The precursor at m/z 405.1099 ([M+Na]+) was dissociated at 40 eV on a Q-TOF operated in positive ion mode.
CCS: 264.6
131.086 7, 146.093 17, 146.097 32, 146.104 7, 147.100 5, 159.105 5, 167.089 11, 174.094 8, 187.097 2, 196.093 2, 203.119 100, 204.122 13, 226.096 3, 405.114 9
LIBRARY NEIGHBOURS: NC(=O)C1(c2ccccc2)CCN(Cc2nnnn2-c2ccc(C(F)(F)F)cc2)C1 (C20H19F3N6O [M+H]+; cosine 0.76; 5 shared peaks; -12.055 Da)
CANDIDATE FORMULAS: C20H19ClN4O2 (+2.7 ppm), C23H23FS2 (-4.8 ppm), C10H22F4N6OS2 (-6.8 ppm); 147 CHNOPSFCl formulas within 10 ppm
FORMULA: C20H19ClN4O2
PRECURSOR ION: C20H19ClN4NaO2+
FRAGMENTS: 203.119 C12H15N2O+; 159.105 C11H13N+; 146.097 C10H12N+; 131.086 C10H11+
SMILES: c1(Cl)cccc(-c2noc(CN3CCC(C(N)=O)(c4ccccc4)C3)n2)c1
NAME: 1-{[3-(3-chlorophenyl)-1,2,4-oxadiazol-5-yl]methyl}-3-phenylpyrrolidine-3-carboxamide
